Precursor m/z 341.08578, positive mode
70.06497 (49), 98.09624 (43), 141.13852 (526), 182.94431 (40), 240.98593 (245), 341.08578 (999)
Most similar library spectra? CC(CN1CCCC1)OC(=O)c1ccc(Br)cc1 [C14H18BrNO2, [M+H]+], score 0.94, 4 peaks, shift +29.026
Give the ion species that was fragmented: [M+H]+
Predicted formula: C15H21BrN2O2
Structural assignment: CC(CN1CCN(C)CC1)OC(=O)c1cccc(Br)c1
MS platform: Orbitrap ID-X
Energy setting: 20% (normalized)
